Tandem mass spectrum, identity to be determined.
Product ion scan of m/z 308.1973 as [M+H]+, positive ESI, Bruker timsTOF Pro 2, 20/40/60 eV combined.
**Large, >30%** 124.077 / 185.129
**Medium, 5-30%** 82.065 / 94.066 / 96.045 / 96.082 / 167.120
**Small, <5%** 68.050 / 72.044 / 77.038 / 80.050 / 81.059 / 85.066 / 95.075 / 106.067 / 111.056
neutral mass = 307.1896
precursor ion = C16H26N3O3+
fragments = 185.129 C9H17N2O2+, 124.077 C7H10NO+, 96.082 C6H10N+
formula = C16H25N3O3
rdbe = 6
groups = amide; morpholine
smiles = Cn1cccc1C1COCCN1C(=O)CNC(=O)C(C)(C)C
